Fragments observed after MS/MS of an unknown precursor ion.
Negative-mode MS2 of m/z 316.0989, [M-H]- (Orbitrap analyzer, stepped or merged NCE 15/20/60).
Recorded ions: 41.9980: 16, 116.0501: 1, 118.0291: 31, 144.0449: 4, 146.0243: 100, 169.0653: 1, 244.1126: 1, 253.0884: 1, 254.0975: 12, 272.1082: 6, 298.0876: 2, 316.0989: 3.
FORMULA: C20H15NO3
SMILES: c1ccc2cc(C(=O)CC3(O)C(=O)Nc4ccccc43)ccc2c1
